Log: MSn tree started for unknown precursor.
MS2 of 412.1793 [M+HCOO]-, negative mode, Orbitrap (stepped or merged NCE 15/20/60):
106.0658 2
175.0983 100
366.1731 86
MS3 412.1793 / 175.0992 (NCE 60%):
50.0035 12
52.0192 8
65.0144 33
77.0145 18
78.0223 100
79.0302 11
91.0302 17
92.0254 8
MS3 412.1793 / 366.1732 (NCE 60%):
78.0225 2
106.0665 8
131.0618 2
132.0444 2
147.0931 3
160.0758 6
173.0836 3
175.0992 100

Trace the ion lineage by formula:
C21H23FN5O3-, minus C12H12FNO3 gives C9H11N4-
C21H23FN5O3-, minus CH2O2 gives C20H21FN5O-
{"formula": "C20H22FN5O", "smiles": "CC(C)c1nnc2ccc(NC(=O)NC3CC(c4cccc(F)c4)C3)cn12", "name": "1-[3-(propan-2-yl)-[1,2,4]triazolo[4,3-a]pyridin-6-yl]-3-[(1r,3r)-3-(3-fluorophenyl)cyclobutyl]urea"}
